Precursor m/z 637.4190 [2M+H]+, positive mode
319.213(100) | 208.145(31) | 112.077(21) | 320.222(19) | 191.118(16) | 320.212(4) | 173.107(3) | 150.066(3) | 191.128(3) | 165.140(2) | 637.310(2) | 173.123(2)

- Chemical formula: C17H26N4O2
- MS2 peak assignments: 319.213 C17H27N4O2+; 208.145 C11H18N3O+; 112.077 C6H10NO+
- Which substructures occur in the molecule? amide; lactam; pyrazole
- Structure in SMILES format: C1(NC(=O)c2cn(C)nc2C2CCCCC2)CC(=O)N(CC)C1
- Instrument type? Bruker timsTOF Pro 2
- Which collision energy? 20/40/60 eV combined
- CCS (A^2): 244.1
